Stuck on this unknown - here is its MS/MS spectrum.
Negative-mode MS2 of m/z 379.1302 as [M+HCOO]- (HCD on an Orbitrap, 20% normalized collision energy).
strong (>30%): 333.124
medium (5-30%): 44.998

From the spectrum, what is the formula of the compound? C20H18N2O3. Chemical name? N-{3-[(4-ethylbenzoyl)amino]phenyl}-2-furamide. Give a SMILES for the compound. CCc1ccc(C(=O)Nc2cccc(NC(=O)c3ccco3)c2)cc1.
